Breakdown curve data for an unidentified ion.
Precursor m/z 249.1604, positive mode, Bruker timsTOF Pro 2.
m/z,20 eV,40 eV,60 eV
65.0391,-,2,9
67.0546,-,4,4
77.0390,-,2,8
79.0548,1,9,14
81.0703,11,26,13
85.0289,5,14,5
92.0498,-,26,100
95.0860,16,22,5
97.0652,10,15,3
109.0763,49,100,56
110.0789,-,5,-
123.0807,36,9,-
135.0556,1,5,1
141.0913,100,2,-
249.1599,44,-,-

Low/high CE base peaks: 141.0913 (C8H13O2+) / 92.0498 (C6H6N+).
Question: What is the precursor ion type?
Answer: [M+H]+
Question: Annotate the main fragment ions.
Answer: 141.0913 C8H13O2+; 123.0807 C8H11O+; 109.0763 C6H9N2+; 97.0652 C6H9O+; 95.0860 C7H11+; 92.0498 C6H6N+; 85.0289 C4H5O2+; 81.0703 C6H9+
Question: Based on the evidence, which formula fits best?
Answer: C14H20N2O2
Question: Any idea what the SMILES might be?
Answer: Cc1ccnc(NC(=O)CCC2CCCCO2)c1
